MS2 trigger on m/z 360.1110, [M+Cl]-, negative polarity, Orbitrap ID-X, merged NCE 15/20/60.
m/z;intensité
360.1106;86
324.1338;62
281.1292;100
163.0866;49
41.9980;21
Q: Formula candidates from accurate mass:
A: C13H19F4N3O2 (+0.8 ppm), C10H23N5O5S (-1.2 ppm), C18H19N3O3 (-3.2 ppm); 19 CHNOPSFCl formulas within 5 ppm
Q: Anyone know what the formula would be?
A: C18H19N3O3
Q: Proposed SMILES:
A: N(C(=O)Nc1cccc(C(=O)N(C)C)c1)C1COc2ccccc21
